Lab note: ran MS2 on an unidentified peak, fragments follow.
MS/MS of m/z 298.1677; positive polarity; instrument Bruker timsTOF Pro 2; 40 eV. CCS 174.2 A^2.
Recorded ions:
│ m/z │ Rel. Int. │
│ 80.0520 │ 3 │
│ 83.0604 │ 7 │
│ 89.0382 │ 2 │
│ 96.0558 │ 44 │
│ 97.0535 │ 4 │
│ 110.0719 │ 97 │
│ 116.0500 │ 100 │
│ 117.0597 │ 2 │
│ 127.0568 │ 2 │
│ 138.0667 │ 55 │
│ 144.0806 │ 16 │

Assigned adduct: [M+H]+. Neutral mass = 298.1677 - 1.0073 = 297.1604 Da.
Against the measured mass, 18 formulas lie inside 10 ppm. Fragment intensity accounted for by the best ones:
C13H20FN5O2 +1.1 ppm, 100%
C16H19N5O +4.9 ppm, 98%
C13H23N5OS -6.4 ppm, 99%
Candidate C16H19N5O preferred (+4.9 ppm, RDBE 10); candidates such as C13H20FN5O2 achieve the same coverage only with more heteroatom kinds.
Here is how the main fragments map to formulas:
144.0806 C10H10N+, loss of C6H10N4O
138.0667 C6H8N3O+, loss of C10H12N2
110.0719 C5H8N3+, loss of C11H12N2O
96.0558 C4H6N3+, loss of C12H14N2O
Give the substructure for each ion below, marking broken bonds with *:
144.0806 *C(C)(C)c1cccc(C#N)c1
138.0667 *C(=O)CCc1cnn(C)n1
110.0719 *CCc1cnn(C)n1
96.0558 *Cc1cnn(C)n1
Best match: Cn1ncc(CCC(=O)NC(C)(C)c2cccc(C#N)c2)n1 [C16H19N5O]
